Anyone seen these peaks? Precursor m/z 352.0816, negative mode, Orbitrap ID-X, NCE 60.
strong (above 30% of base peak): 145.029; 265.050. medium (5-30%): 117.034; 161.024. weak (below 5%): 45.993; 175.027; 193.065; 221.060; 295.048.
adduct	[M-H]-
formula	C19H15NO6
precursor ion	C19H14NO6-
fragments	265.050 C16H9O4-; 161.024 C9H5O3-; 145.029 C9H5O2-; 117.034 C8H5O-; 45.993 NO2-
rdbe	13
class	Hydroxycoumarins
smiles	CC(=O)CC(c1ccc([N+](=O)[O-])cc1)c1c(O)c2ccccc2oc1=O
name	Acenocoumarol
